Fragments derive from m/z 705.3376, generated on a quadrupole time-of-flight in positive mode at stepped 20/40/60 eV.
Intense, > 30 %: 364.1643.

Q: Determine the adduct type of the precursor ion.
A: [2M+Na]+
Q: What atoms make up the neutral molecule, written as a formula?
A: C19H23N3O3
Q: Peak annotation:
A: 364.1643 C19H23N3NaO3+
